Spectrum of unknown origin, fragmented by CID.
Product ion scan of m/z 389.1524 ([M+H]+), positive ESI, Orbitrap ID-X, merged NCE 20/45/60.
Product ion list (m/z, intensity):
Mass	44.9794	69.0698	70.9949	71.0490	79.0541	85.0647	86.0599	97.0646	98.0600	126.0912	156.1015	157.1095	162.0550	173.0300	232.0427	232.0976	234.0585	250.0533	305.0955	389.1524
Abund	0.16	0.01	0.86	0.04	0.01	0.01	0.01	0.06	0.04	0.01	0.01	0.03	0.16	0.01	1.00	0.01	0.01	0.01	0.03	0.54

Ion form [M+H]+; neutral M computed as 389.1524 - 1.0073 = 388.1451.
Against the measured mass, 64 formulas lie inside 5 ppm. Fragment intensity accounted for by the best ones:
C14H25N6O3PS +1.2 ppm, 100%
C20H24N2O4S -1.4 ppm, 100%
C13H21FN8O3S +2.5 ppm, 100%
Equal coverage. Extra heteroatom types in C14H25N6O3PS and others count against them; C20H24N2O4S stands (-1.4 ppm, RDBE 10).
Major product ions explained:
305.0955 C15H17N2O3S+, loss of C5H8O
232.0427 C12H10NO2S+, loss of C8H15NO2
98.0600 C5H8NO+, loss of C15H17NO3S
97.0646 C6H9O+, loss of C14H16N2O3S
71.0490 C4H7O+, loss of C16H18N2O3S
Product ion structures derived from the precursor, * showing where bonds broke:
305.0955 *CN(CCO*)Cc1csc(-c2ccc(C(=O)OC)cc2)n1
232.0427 *Cc1csc(-c2ccc(C(=O)OC)cc2)n1
98.0600 *CN1CCOC(*)C1
97.0646 *CC(*)C1CCCO1
Conclusion: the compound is COC(=O)c1ccc(-c2nc(CN3CCOC(C4CCCO4)C3)cs2)cc1, formula C20H24N2O4S.
